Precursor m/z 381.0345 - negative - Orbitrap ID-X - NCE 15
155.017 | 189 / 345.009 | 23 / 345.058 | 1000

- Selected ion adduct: [M+Cl]-
- So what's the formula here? C13H18N2O5S2
- Ion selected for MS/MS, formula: C13H18ClN2O5S2-
- Write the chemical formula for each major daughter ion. 345.058 C13H17N2O5S2-; 155.017 C7H7O2S-
- Putative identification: N'-[(1,1-dioxidotetrahydro-3-thienyl)acetyl]-4-methylbenzenesulfonohydrazide
- Proposed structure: Cc1ccc(S(=O)(=O)NNC(=O)CC2CCS(=O)(=O)C2)cc1
